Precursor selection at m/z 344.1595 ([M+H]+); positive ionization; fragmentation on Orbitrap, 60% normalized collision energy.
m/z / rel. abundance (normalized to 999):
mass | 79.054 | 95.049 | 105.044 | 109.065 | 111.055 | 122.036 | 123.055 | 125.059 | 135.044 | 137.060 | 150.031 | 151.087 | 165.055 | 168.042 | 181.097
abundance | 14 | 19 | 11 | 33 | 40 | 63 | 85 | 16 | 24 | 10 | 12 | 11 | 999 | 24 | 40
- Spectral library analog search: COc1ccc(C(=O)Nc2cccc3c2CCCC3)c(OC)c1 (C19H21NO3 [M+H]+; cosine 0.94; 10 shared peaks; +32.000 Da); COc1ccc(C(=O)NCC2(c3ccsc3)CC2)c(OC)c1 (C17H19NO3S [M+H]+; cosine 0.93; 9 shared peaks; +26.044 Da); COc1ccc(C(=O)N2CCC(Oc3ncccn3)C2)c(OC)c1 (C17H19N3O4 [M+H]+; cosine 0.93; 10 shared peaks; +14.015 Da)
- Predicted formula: C18H21N3O4
- Main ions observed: 165.055 C9H9O3+, 123.055 C6H7N2O+, 111.055 C5H7N2O+
- What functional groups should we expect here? amide, methoxy, benzene ring
- Which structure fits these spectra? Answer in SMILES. c1cc(=O)n(CC2CN(C(=O)c3ccc(OC)cc3OC)C2)nc1C
